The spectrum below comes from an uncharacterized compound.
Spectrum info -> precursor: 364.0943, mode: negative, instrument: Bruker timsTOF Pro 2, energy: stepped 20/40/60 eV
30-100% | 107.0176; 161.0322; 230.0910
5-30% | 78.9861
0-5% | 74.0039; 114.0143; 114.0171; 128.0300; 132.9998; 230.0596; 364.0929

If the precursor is [M-H]-, then M = 364.0943 + 1.0073 = 365.1016 Da.
For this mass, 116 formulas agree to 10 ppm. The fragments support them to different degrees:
C12H15N9O3S -0.8 ppm, 100%
C14H18F3N3O3S -1.4 ppm, 100%
C15H22F2NO3PS -2.8 ppm, 100%
C11H19N5O7S +2.9 ppm, 100%
Coverage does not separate C14H18F3N3O3S from C12H15N9O3S; the formula is C14H18F3N3O3S (-1.4 ppm, RDBE 6).
Fragment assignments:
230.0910 C10H11F3N3-, loss of C4H6O3S
161.0322 C6H4F3N2-, loss of C8H13NO3S
107.0176 C3H7O2S-, loss of C11H10F3N3O
78.9861 CH3O2S-, loss of C13H14F3N3O
Interpreted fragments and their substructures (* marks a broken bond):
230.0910 *N1CCN(c2ccc(C(F)(F)F)cn2)CC1
161.0322 *N(*)c1ccc(C(F)(F)F)cn1
107.0176 *C(C)S(C)(=O)=O
78.9861 *S(C)(=O)=O
Spectrum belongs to 2-methanesulfonyl-1-{4-[5-(trifluoromethyl)pyridin-2-yl]piperazin-1-yl}propan-1-one (C14H18F3N3O3S); structure given as CC(C(=O)N1CCN(c2ccc(C(F)(F)F)cn2)CC1)S(C)(=O)=O.
